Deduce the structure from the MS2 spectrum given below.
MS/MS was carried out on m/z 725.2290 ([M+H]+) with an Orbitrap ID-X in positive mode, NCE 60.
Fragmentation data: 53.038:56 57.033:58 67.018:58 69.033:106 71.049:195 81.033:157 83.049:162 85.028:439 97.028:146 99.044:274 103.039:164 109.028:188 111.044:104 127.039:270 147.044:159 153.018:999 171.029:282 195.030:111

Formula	C33H40O18
Smiles	CC1OC(OC2C(Oc3cc(O)c4c(c3)OC(c3ccc(O)cc3)CC4=O)OC(COC(=O)CC(C)(O)CC(=O)O)C(O)C2O)C(O)C(O)C1O
Name	Melitidin
Reported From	Citrus reticulata, Citrus deliciosa
